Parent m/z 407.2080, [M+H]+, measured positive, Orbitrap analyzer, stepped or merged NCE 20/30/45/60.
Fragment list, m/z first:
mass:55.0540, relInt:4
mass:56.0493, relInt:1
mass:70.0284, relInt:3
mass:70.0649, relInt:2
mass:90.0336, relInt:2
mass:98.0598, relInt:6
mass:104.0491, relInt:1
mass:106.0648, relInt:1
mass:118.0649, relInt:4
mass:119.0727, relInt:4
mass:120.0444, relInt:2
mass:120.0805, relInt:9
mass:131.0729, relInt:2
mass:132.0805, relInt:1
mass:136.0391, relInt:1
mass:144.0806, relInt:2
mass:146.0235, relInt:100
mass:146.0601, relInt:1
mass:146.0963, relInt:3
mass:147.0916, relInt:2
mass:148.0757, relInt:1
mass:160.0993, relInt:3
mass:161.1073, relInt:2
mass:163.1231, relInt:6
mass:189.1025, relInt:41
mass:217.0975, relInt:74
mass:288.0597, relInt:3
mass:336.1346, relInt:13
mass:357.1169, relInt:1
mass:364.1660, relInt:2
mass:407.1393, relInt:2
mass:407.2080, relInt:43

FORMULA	C23H26N4O3
RDBE	13
SMILES	O=C(Nc1ccc(C(=O)N2CCCC2)cc1)C(=O)N1CCN(c2ccccc2)CC1
